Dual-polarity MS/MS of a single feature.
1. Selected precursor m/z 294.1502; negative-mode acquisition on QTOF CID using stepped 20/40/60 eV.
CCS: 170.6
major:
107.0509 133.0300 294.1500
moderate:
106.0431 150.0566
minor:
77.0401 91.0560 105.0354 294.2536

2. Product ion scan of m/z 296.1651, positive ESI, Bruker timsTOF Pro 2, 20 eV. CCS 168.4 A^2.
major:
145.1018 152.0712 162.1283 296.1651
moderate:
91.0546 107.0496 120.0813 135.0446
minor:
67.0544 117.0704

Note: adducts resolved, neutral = 295.1575 from 294.1502 as [M-H]-, 295.1578 from 296.1651 as [M+H]+.
1. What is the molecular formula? C19H21NO2
2. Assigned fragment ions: from the [M-H]- precursor, 150.0566 C8H8NO2-, 133.0300 C8H5O2-, 107.0509 C7H7O-, 106.0431 C7H6O-
3. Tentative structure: O=C(Cc1ccccc1O)NC(Cc1ccccc1)C1CC1
